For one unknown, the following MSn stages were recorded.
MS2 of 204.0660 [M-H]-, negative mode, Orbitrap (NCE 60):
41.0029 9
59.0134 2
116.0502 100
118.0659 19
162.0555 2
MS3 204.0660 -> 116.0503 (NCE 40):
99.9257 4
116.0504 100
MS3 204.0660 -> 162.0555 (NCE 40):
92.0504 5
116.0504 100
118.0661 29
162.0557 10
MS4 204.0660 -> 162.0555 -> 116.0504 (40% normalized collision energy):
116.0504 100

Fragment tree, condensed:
C11H10NO3- -(C3H4O3)-> C8H6N-
C11H10NO3- -(C2H2O)-> C9H8NO2- -(CH2O2)-> C8H6N-
Suggest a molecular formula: C11H11NO3. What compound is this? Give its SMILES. CC(=O)N1c2ccccc2CC1C(=O)O.
